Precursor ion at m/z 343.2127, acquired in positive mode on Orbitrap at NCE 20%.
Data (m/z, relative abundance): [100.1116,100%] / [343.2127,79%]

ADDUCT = [M+H]+
FORMULA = C19H26N4O2
SMILES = CCOC(=O)c1c(C)nc2n(CCN(CC)CC)c3ccccc3n12
